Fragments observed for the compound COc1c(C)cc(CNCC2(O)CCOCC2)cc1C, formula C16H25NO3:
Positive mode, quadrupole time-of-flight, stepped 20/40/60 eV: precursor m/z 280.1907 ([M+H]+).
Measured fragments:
strong (30-100%) at m/z 149.0962.
medium (5-30%) at m/z 91.0549 / 105.0704 / 134.0725.
weak (0-5%) at m/z 77.0389 / 79.0550 / 103.0539 / 106.0778 / 133.0647.
CCS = 235.8
